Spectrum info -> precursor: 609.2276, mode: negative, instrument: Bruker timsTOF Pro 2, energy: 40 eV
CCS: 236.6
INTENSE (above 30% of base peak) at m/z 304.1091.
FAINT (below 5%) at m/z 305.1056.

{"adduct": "[2M-H]-", "formula": "C15H16FN3O3"}
